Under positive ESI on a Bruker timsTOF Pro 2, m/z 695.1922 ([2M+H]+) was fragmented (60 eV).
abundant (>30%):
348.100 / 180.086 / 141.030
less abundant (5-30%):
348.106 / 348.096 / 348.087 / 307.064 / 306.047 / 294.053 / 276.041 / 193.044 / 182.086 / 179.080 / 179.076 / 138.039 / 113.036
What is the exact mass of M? 347.0940. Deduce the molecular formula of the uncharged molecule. C16H17N3O4S. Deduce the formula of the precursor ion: C32H35N6O8S2+. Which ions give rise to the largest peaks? 193.044 C9H9N2OS+, 141.030 C5H5N2O3+. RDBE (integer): 10. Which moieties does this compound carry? amide, imide, urea, thioether, benzene ring. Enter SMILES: CC1CCN(C(=O)CN2C(=O)C(=O)N(C)C2=O)c2ccccc2S1.
